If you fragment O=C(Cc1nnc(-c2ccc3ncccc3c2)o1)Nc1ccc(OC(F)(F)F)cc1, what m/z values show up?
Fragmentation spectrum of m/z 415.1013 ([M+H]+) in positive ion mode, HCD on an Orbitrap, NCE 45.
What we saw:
155.0602 ... 23
171.0553 ... 100
172.0632 ... 20
211.0740 ... 3
212.0819 ... 8 [C12H10N3O+]
238.0612 ... 15 [C13H8N3O2+]
415.1012 ... 29 [C20H14F3N4O3+]
